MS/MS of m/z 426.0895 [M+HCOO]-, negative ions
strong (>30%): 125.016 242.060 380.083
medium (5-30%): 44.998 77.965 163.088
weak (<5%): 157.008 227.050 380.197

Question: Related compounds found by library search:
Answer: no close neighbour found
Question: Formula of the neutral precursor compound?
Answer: C17H20ClN3O3S
Question: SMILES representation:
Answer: O=C1c2cc(S(=O)(=O)NCCc3ccc(Cl)cc3)cn2CCCN1C
Question: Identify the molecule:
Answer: N-[2-(4-CHLOROPHENYL)ETHYL]-2-METHYL-1-OXO-1H,2H,3H,4H,5H-PYRROLO[1,2-A][1,4]DIAZEPINE-8-SULFONAMIDE
Question: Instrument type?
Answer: Orbitrap ID-X, MSn scans merged into one pseudo-MS2
Question: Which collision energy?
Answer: stepped or merged NCE 15/20/40/60
